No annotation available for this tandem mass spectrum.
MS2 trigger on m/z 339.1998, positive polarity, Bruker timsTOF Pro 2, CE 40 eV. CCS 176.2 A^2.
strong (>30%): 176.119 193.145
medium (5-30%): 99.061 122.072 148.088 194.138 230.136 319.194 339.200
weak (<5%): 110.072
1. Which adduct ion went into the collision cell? [M+H]+
2. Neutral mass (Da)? 338.1918
3. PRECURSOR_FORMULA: C17H25F2N4O+
4. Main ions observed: 319.194 C17H24FN4O+, 230.136 C12H18F2NO+, 99.061 C6H8F+
5. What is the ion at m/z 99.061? C6H8F+
6. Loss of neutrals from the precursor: FH (hydrogen fluoride) to 319.194
7. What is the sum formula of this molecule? C17H24F2N4O
8. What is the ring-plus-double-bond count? 7
9. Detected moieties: amide, aniline nitrogen, piperidine
10. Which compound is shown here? 3,3-difluoro-N-[1-(6-methylpyridazin-3-yl)piperidin-3-yl]cyclohexane-1-carboxamide
11. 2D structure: Cc1ccc(N2CCCC(NC(=O)C3CCCC(F)(F)C3)C2)nn1
